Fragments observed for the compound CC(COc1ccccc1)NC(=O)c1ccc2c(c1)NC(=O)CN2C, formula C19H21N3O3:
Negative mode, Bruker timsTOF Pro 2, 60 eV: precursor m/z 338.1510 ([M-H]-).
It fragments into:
  93.0350	100
  142.0408	4
  160.0642	4
  170.0363	21
  171.0434	18
  186.0669	29
  198.0678	16
  228.0783	37
CCS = 195.8
